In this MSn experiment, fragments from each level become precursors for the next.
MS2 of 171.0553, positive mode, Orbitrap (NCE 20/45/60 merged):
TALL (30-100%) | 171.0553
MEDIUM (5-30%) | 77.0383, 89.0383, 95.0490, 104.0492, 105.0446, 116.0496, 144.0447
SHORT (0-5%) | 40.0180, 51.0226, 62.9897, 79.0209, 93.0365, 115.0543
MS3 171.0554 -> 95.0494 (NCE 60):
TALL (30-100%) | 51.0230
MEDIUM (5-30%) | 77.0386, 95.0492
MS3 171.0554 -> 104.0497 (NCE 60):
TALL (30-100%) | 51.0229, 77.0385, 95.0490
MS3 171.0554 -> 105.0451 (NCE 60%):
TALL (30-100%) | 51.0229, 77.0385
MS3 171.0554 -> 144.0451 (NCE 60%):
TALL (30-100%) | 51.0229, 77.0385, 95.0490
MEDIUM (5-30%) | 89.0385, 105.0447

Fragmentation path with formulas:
C10H7N2O+ -(CHN)-> C9H6NO+
Which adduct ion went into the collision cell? [M+H-H2O]+. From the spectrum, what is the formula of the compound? C10H8N2O2. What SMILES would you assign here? O=C(O)c1cn[nH]c1-c1ccccc1. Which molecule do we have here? 3-phenyl-1H-pyrazole-4-carboxylic acid.
